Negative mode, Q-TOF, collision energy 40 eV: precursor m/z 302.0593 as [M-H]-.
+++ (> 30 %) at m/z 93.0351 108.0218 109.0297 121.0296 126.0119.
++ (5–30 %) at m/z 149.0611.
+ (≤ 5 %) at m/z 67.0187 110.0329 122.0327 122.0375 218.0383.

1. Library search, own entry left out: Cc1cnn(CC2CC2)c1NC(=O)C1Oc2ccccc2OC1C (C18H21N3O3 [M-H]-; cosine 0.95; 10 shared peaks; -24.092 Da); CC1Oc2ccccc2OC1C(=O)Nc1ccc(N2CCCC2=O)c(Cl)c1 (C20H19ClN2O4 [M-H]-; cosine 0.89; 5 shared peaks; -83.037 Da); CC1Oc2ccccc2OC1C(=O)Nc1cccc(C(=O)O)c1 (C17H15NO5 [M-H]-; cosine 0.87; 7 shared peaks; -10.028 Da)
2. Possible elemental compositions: C16H14ClNO3 (+1.2 ppm), C15H14NO4P (+1.8 ppm), C11H23Cl2NS2 (+5.5 ppm), C8H11FN7O3P (+6.8 ppm), C14H13ClF3NO (+9.2 ppm); 56 CHNOPSFCl formulas within 10 ppm
3. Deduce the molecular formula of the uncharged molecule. C16H14ClNO3
4. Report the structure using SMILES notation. CC1Oc2ccccc2OC1C(=O)Nc1cccc(Cl)c1
